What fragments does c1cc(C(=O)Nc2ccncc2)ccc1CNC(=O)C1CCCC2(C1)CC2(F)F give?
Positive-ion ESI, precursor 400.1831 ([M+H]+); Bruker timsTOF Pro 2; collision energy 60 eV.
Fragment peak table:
- above 30% of base peak: 134.060 96.044 95.086 97.045 125.076 256.134 105.070 79.054 132.045 109.045 106.065 89.039
- 5-30%: 77.039 105.033 137.040 91.054
Ion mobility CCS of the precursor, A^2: 205.7
